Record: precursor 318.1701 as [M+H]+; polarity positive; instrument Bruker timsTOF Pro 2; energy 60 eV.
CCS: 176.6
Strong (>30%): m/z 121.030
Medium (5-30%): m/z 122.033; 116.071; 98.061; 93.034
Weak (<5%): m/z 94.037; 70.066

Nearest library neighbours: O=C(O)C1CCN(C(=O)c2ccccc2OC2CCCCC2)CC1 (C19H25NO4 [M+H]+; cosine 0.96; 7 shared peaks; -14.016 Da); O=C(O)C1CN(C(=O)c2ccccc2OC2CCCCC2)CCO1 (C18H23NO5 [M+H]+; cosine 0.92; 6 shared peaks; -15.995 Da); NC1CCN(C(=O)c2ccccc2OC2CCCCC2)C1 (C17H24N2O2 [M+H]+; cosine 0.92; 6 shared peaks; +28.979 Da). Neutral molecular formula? C18H23NO4. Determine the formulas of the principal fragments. 121.030 C7H5O2+, 98.061 C5H8NO+, 93.034 C6H5O+. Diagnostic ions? 70.066 = pyrrolinium (proline/pyrrolidine immonium). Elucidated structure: O=C(O)C1CCN(C(=O)c2ccccc2OC2CCCCC2)C1.
